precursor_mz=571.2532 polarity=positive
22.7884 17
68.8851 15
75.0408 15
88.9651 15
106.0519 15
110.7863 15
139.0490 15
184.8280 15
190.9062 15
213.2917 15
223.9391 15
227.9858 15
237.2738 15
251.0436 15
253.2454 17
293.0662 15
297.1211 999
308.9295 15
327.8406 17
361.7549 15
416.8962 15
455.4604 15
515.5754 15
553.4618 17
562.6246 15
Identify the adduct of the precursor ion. [2M+Na]+
exact_mass_neutral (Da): 274.1317
Which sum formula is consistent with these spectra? C15H18N2O3
Major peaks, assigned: 297.1211 C15H18N2NaO3+
Can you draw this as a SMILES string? C1(O)(Cc2nc(-c3ccc(OC)cc3)no2)CCCC1
Which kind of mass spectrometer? Bruker timsTOF Pro 2
Collision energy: stepped 20/40/60 eV
CCS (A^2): 250.4
